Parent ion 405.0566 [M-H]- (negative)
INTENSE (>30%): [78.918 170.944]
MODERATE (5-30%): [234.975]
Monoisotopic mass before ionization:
406.0641
Anyone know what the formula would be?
C17H19BrN4O3
Enter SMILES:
CC(Oc1ccc(Br)cc1)C(=O)Nc1cnn(CC(=O)NC2CC2)c1
Instrument:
Orbitrap ID-X
Which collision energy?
NCE 60%
